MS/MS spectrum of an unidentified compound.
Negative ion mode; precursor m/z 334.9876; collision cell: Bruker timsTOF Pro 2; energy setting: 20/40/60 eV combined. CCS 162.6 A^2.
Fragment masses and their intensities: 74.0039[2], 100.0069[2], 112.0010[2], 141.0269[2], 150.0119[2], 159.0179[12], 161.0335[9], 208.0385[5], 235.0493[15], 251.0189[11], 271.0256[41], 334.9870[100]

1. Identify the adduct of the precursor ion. [M-H]-
2. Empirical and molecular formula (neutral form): C12H8ClF3N2O2S
3. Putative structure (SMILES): O=S(=O)(Nc1cc(C(F)(F)F)ccn1)c1ccccc1Cl
